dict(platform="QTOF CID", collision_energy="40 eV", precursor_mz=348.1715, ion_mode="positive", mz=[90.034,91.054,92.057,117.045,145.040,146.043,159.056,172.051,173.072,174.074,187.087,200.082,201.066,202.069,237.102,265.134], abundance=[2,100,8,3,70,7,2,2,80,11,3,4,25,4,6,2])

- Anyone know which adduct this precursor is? [M+H]+
- What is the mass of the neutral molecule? 347.1634
- Proposed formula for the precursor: C21H22N3O2+
- Determine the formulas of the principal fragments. 201.066 C11H9N2O2+; 200.082 C11H10N3O+; 173.072 C10H9N2O+; 145.040 C8H5N2O+; 117.045 C7H5N2+; 91.054 C7H7+
- Neutral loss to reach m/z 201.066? C10H13N
- State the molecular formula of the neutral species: C21H21N3O2
- RDBE: 13
- 2D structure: CCn1nc(C(=O)N(Cc2ccccc2)C2CC2)c(=O)c2ccccc21
